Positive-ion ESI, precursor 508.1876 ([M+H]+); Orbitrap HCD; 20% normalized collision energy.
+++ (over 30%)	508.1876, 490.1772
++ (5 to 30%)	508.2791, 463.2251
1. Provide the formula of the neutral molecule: C23H25N9O3S
2. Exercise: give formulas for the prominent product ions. 490.1772 C23H24N9O2S+
3. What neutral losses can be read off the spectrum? H2O (water) to 490.1772
4. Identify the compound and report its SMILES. CNc1ccc(-c2nc(N3CCOCC3)c3sc(CN(C)c4ncc(C(=O)NO)cn4)cc3n2)cn1
